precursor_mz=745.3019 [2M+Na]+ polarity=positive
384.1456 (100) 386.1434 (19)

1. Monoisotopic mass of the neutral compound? 361.1557
2. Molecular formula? C19H24ClN3O2
3. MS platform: Bruker timsTOF Pro 2
4. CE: 20 eV
5. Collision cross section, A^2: 266.3
